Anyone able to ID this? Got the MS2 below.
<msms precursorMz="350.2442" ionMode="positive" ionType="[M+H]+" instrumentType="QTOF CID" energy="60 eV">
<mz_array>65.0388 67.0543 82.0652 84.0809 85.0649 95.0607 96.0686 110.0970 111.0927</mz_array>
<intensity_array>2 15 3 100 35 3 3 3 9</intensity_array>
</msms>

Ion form [M+H]+; neutral M computed as 350.2442 - 1.0073 = 349.2369.
A 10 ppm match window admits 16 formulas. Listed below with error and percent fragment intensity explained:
C12H31N9OS -0.9 ppm, 100%
C19H31N3O3 +1.1 ppm, 100%
C17H33F2N3S +1.7 ppm, 100%
C17H28FN7 -6.0 ppm, 100%
C15H27N9O +8.8 ppm, 100%
C19H31N3O3 and C17H28FN7 explain the fragments about equally well. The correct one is C19H31N3O3 (+1.1 ppm, RDBE 6).
Given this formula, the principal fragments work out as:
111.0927 C6H11N2+, loss of C13H21NO3
110.0970 C7H12N+, loss of C12H20N2O3
95.0607 C5H7N2+, loss of C14H25NO3
85.0649 C5H9O+, loss of C14H23N3O2
84.0809 C5H10N+, loss of C14H22N2O3; tetrahydropyridinium (piperidine type)
67.0543 C5H7+, loss of C14H25N3O3
Observed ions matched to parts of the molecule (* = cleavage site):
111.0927 *n1ccnc1C(C)C
85.0649 *CC1CCCO1
84.0809 *C1CCCN(*)C1
Identified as 2-[(oxolan-2-yl)methoxy]-1-{3-[2-(propan-2-yl)-1H-imidazol-1-yl]piperidin-1-yl}propan-1-one (C19H31N3O3); SMILES: CC(OCC1CCCO1)C(=O)N1CCCC(n2ccnc2C(C)C)C1
